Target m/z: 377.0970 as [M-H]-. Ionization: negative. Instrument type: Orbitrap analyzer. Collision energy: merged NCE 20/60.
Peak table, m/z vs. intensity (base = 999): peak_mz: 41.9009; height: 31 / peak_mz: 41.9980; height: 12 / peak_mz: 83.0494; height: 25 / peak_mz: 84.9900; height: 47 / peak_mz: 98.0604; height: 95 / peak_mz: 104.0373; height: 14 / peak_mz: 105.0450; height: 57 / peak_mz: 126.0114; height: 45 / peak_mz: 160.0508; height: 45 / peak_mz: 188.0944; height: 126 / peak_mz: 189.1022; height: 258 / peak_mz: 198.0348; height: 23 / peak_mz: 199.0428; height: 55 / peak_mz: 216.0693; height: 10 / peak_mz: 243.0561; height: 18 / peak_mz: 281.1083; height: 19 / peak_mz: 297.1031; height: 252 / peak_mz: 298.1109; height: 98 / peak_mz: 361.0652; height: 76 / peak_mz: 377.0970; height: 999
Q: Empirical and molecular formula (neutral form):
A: C18H19FN2O4S
Q: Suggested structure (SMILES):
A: COc1ccc(F)cc1S(=O)(=O)Nc1ccc(N2CCCCC2=O)cc1
